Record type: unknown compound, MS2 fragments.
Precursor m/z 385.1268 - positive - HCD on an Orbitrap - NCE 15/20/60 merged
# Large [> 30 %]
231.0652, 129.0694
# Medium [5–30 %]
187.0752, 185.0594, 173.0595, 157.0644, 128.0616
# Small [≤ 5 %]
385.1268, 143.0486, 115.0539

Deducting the [M+H]+ adduct from the precursor gives 385.1268 - 1.0073 = 384.1195 Da.
Candidates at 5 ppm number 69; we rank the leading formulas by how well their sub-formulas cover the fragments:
C14H17FN6O6 +0.4 ppm, 100%
C15H21N4O6P -0.9 ppm, 100%
C16H21ClN4O5 -1.4 ppm, 100%
C21H20O7 -3.6 ppm, 100%
C18H20N6S2 +1.1 ppm, 92%
Parsimony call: C21H20O7 (-3.6 ppm, RDBE 12) beats C14H17FN6O6, which covers the fragments equally but needs more heteroatom kinds.
Key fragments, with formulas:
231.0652 C13H11O4+, loss of C8H10O3
187.0752 C12H11O2+, loss of C9H10O5
173.0595 C11H9O2+, loss of C10H12O5
157.0644 C11H9O+, loss of C10H12O6
129.0694 C10H9+, loss of C11H12O7
Verdict: 4'-Demethyldeoxypodophyllotoxin, formula C21H20O7, SMILES C1Oc2cc3c(cc2O1)C(c1cc(OC)c(O)c(OC)c1)C1C(=O)OCC1C3.
Where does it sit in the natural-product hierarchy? Shikimates and Phenylpropanoids; Lignans; Arylnaphthalene and aryltetralin lignans
